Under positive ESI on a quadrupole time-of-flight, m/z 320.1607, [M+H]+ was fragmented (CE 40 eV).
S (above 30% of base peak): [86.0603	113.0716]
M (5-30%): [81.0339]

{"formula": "C16H21N3O4", "fragments": "113.0716 C5H9N2O+, 86.0603 C4H8NO+, 81.0339 C5H5O+", "smiles": "CC(C)c1nnc(C2COCCN2C(=O)CCc2ccco2)o1", "name": "3-(furan-2-yl)-1-{3-[5-(propan-2-yl)-1,3,4-oxadiazol-2-yl]morpholin-4-yl}propan-1-one"}
